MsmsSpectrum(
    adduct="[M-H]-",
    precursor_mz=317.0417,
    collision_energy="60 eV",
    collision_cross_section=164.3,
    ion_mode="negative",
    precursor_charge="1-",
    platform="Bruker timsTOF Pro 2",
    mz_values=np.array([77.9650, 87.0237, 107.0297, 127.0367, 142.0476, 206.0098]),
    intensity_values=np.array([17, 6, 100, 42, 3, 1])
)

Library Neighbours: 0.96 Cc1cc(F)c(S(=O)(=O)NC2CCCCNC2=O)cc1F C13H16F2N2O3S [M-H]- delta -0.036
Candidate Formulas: C12H12F2N2O4S (+1.2 ppm), C17H15ClO2S (+2.7 ppm), C13H13F2O5P (+6.6 ppm), C12H12F6OS (-7.3 ppm); 89 CHNOPSFCl formulas within 10 ppm
Formula: C12H12F2N2O4S
Smiles: Cc1cc(F)c(S(=O)(=O)NC2CCC(=O)NC2=O)cc1F
